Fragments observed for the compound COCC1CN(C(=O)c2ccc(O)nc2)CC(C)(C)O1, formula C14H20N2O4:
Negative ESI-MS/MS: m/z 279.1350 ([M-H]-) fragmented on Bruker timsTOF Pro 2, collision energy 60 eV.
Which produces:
[
93.023 (100) = C5H3NO-
94.030 (23) = C5H4NO-
119.025 (6) = C6H3N2O-
121.017 (6) = C6H3NO2-
122.024 (4) = C6H4NO2-
149.036 (8) = C7H5N2O2-
]
Collision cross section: 173.4
